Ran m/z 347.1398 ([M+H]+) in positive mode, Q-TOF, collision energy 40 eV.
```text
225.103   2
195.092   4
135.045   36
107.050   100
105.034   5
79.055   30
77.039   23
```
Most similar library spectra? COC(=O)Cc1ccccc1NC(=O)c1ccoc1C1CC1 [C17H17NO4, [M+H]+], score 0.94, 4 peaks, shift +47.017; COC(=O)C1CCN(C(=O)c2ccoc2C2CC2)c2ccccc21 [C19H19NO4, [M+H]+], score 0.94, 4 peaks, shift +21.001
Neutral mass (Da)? 346.1317
Formula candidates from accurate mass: C16H21F3N2OS (-0.4 ppm), C11H27N2O6PS (-0.6 ppm), C18H19FN2O4 (-1.0 ppm), C21H18N2O3 (+2.3 ppm); 80 CHNOPSFCl formulas within 10 ppm
MolecularFormula: C21H18N2O3
Composition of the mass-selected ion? C21H19N2O3+
Indicative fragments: 105.034 = benzoyl; 77.039 = phenyl
Annotation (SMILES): O=C(Nc1ccccc1NC(=O)c1ccoc1C1CC1)c1ccccc1
Proposed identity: N-(2-benzamidophenyl)-2-cyclopropylfuran-3-carboxamide
